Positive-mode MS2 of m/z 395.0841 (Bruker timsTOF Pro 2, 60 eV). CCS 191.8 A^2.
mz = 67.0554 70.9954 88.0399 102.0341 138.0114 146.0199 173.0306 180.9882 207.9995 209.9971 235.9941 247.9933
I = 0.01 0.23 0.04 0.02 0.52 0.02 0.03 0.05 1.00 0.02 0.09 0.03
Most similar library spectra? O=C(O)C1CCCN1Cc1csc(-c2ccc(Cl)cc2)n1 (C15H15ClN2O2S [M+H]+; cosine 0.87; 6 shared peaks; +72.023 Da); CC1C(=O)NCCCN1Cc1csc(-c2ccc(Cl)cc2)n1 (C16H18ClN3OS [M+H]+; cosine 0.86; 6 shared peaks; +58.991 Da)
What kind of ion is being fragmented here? [M+H]+
Determine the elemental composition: C18H19ClN2O4S
What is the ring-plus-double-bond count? 10
Exam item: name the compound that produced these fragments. 2-{2-[2-(2-chlorophenyl)-1,3-thiazol-4-yl]-N-(oxan-4-yl)acetamido}acetic acid
Annotation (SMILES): O=C(O)CN(C(=O)Cc1csc(-c2ccccc2Cl)n1)C1CCOCC1
